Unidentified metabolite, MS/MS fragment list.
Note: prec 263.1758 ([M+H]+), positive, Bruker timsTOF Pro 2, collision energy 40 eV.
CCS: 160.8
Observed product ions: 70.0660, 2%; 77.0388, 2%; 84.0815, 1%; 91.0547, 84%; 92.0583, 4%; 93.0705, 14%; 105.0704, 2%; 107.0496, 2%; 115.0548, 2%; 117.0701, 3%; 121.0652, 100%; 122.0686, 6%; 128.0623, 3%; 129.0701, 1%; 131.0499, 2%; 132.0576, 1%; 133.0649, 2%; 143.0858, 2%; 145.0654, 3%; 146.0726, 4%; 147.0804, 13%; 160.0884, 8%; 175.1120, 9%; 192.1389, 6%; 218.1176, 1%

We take [M+H]+, so the intact neutral weighs 263.1758 - 1.0073 = 262.1685 Da.
How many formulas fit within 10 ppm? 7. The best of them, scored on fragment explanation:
C15H22N2O2 +1.5 ppm, 98%
C10H23ClN6 +4.8 ppm, 56%
C8H19FN8O +7.4 ppm, 28%
C10H23ClN6 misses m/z 143.0858; C15H22N2O2 gets it as C11H11+.
Looks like C15H22N2O2 is the answer: fragments fit, +1.5 ppm, RDBE 6.
Interpreting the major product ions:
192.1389 C12H18NO+, loss of C3H5NO
175.1120 C12H15O+, loss of C3H8N2O
160.0884 C11H12O+, loss of C4H11N2O
147.0804 C10H11O+, loss of C5H12N2O
146.0726 C10H10O+, loss of C5H13N2O
121.0652 C8H9O+, loss of C7H14N2O
117.0701 C9H9+, loss of C6H14N2O2
93.0705 C7H9+, loss of C8H14N2O2
91.0547 C7H7+, loss of C8H16N2O2; benzyl/tropylium
Each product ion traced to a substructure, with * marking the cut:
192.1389 *N1CCCC1Cc1ccccc1OC
175.1120 *CCCC(*)Cc1ccccc1OC
160.0884 *CCC(*)Cc1ccccc1OC
147.0804 *CC(*)Cc1ccccc1OC
Compound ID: N-ethyl-2-[(2-methoxyphenyl)methyl]pyrrolidine-1-carboxamide; molecular formula C15H22N2O2; SMILES C1CC(Cc2ccccc2OC)N(C(=O)NCC)C1
